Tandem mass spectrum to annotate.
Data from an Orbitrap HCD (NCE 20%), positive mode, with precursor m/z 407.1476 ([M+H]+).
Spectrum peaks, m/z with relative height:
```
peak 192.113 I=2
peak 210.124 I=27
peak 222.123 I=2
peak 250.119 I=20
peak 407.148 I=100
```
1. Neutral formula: C19H23ClN4O4
2. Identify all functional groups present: amide, methoxy, benzene ring, morpholine, pyrimidine, aryl chloride
3. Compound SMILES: CCc1cc(=O)n(CC(=O)Nc2ccc(OC)c(Cl)c2)c(N2CCOCC2)n1
4. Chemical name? N-(3-CHLORO-4-METHOXYPHENYL)-2-[4-ETHYL-2-(MORPHOLIN-4-YL)-6-OXO-1,6-DIHYDROPYRIMIDIN-1-YL]ACETAMIDE
